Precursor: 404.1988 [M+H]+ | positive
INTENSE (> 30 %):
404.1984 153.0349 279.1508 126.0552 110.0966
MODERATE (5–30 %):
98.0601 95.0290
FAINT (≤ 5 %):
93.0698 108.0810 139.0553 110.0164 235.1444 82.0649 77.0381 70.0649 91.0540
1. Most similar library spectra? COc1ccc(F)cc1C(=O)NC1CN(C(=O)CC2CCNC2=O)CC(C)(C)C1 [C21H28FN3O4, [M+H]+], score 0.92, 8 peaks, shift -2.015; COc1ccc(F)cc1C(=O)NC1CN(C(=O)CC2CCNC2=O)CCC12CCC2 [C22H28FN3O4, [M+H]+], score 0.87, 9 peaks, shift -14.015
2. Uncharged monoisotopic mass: 403.1907
3. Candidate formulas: C21H32ClF2NS (+0.8 ppm), C21H26FN3O4 (+2.0 ppm), C15H33NO9S (+9.7 ppm); 98 CHNOPSFCl formulas within 10 ppm
4. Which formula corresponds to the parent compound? C21H26FN3O4
5. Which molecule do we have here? 5-fluoro-2-methoxy-N-{5-[2-(2-oxopyrrolidin-3-yl)acetyl]-5-azaspiro[2.5]octan-7-yl}benzamide
6. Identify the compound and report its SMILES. COc1ccc(F)cc1C(=O)NC1CN(C(=O)CC2CCNC2=O)CC2(CC2)C1
7. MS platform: Bruker timsTOF Pro 2
8. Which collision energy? 20/40/60 eV combined
9. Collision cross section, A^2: 194.1
